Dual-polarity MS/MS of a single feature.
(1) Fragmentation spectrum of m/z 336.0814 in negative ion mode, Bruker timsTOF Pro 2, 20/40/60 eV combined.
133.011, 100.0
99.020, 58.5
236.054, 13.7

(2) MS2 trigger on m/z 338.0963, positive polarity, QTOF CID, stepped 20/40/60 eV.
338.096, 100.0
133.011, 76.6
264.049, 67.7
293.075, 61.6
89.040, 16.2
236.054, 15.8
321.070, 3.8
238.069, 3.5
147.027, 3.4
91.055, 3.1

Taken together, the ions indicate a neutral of 337.0887 from 336.0814 as [M-H]-, 337.0890 from 338.0963 as [M+H]+.
What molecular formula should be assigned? C18H15N3O2S. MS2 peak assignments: from the [M-H]- precursor, 236.054 C15H10NS-; 99.020 C3H3N2O2-. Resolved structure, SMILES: NC(=O)CNC(=O)c1sc(-c2ccccc2)nc1-c1ccccc1.
